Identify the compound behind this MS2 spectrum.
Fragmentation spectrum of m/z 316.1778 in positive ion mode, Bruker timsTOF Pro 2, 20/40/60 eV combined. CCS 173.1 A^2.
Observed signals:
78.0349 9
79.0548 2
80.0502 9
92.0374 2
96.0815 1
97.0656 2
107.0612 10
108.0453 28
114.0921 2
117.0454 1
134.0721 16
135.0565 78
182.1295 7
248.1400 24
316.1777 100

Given [M+H]+, one obtains M = 316.1778 - 1.0073 = 315.1705 Da.
Of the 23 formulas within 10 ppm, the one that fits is C16H21N5O2 (+3.2 ppm, RDBE 9).
Assigned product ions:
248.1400 C13H18N3O2+, loss of C3H4N2
135.0565 C7H7N2O+, loss of C9H15N3O
134.0721 C7H8N3+, loss of C9H14N2O2
108.0453 C6H6NO+, loss of C10H16N4O
107.0612 C6H7N2+, loss of C10H15N3O2
80.0502 C5H6N+, loss of C11H16N4O2
78.0349 C5H4N+, loss of C11H18N4O2
Observed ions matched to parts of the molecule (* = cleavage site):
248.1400 *CC1CC(O)C(NC(=O)c2cccnc2NC)C1
135.0565 *C(=O)c1cccnc1NC
108.0453 *C(=O)c1cccnc1*
107.0612 *c1cccnc1NC
The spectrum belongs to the C16H21N5O2 compound CNc1ncccc1C(=O)NC1CC(Cn2ccnc2)CC1O.
